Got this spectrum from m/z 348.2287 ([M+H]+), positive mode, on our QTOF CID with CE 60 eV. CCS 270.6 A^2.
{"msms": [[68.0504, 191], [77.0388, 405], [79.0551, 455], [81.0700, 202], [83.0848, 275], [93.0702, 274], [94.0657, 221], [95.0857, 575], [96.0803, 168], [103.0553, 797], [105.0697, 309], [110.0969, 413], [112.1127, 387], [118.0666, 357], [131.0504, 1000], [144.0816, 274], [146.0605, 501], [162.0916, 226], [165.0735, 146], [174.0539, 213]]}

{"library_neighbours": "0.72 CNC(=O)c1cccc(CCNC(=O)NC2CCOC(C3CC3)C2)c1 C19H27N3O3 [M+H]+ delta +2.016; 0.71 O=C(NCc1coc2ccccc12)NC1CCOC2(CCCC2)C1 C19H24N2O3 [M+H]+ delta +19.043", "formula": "C19H29N3O3", "fragments": "146.0605 C9H8NO+, 131.0504 C9H7O+, 103.0553 C8H7+, 95.0857 C7H11+, 79.0551 C6H7+", "diagnostic_ions": "77.0388 = phenyl", "groups": "amide, methoxy, urea, benzene ring", "smiles": "C1CCN(C(=O)NCCc2cccc(C(=O)NC)c2)CCC1(C)OC"}
